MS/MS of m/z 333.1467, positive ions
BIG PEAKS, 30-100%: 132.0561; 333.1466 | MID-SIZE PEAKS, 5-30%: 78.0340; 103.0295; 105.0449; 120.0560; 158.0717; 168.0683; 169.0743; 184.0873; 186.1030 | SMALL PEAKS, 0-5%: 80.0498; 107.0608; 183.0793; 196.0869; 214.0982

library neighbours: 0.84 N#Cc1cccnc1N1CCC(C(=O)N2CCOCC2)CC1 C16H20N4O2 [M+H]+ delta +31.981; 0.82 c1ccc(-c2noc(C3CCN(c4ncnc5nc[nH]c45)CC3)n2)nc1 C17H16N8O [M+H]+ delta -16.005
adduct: [M+H]+
formula: C18H16N6O
fragments: 186.1030 C11H12N3+, 184.0873 C11H10N3+, 158.0717 C9H8N3+, 132.0561 C7H6N3+, 105.0449 C6H5N2+
smiles: N#Cc1cccnc1N1CCC(c2nc(-c3ccccn3)no2)CC1
name: 2-{4-[3-(pyridin-2-yl)-1,2,4-oxadiazol-5-yl]piperidin-1-yl}pyridine-3-carbonitrile
instrument: Bruker timsTOF Pro 2
collision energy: 20/40/60 eV combined
ccs: 173.3
